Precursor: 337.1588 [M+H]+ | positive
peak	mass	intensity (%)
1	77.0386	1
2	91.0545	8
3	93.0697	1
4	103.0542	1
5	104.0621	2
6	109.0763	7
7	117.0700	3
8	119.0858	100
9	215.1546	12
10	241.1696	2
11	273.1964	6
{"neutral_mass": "336.1508", "formula": "C17H24N2O3S", "fragments": "119.0858 C9H11+, 109.0763 C6H9N2+, 91.0545 C7H7+", "diagnostic_ions": "91.0545 = benzyl/tropylium", "smiles": "COCCn1c(S(=O)(=O)Cc2cc(C)cc(C)c2)nc(C)c1C", "instrument": "Bruker timsTOF Pro 2", "collision_energy": "40 eV", "ccs": "172.5"}
